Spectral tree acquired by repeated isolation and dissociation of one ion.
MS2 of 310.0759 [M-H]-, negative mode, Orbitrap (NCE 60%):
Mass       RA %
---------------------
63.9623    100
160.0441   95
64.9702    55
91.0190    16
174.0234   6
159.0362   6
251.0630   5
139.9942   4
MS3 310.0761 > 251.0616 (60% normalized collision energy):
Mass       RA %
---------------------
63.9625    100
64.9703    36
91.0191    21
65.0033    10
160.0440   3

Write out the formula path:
C14H16NO5S- -(C2H3O2)-> C12H13NO3S-
Q: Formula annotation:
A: C14H17NO5S
Q: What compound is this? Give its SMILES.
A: COc1cc(C(=O)O)ccc1S(=O)(=O)NC1CC=CCC1
